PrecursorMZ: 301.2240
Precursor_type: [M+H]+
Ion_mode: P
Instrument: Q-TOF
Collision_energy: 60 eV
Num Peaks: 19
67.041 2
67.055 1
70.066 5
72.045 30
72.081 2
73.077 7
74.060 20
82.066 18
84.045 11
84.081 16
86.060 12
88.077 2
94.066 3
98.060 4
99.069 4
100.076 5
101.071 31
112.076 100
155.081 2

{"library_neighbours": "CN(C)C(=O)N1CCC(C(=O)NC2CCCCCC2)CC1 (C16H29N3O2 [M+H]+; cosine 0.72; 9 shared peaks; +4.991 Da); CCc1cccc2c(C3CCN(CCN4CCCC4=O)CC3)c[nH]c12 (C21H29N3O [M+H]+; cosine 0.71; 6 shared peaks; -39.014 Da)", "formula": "C14H28N4O3", "rdbe": "3", "smiles": "CN(CC(N)=O)CC1CN(CC(=O)NC(C)(C)C)CCO1", "name": "2-[({4-[(tert-butylcarbamoyl)methyl]morpholin-2-yl}methyl)(methyl)amino]acetamide"}
